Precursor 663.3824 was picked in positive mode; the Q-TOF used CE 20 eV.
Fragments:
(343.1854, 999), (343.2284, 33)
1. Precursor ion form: [2M+Na]+
2. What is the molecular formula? C15H24N6O2
